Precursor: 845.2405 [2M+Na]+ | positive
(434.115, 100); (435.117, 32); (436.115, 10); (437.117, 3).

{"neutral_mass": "411.1253", "formula": "C21H21N3O4S", "fragments": "434.115 C21H21N3NaO4S+", "instrument": "Bruker timsTOF Pro 2", "collision_energy": "20/40/60 eV combined", "ccs": "284.1"}
